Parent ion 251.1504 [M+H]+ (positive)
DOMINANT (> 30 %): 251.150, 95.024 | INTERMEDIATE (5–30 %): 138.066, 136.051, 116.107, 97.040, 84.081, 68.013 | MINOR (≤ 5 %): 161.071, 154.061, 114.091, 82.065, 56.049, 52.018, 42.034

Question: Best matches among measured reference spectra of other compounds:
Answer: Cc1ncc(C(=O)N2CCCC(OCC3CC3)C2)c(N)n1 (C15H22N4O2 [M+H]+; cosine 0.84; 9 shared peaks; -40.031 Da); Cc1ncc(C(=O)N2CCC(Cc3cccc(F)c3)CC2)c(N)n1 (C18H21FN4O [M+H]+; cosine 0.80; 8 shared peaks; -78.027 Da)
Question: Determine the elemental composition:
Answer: C12H18N4O2
Question: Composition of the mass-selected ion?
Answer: C12H19N4O2+
Question: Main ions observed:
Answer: 138.066 C6H8N3O+, 136.051 C6H6N3O+, 116.107 C6H14NO+, 84.081 C5H10N+, 68.013 C3H2NO+, 56.049 C3H6N+
Question: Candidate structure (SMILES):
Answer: COC1CCCN(C(=O)c2cnc(C)nc2N)C1
Question: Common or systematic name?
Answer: 5-(3-methoxypiperidine-1-carbonyl)-2-methylpyrimidin-4-amine
Question: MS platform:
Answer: Orbitrap ID-X, MSn scans merged into one pseudo-MS2
Question: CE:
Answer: NCE 20/40/45/60 merged
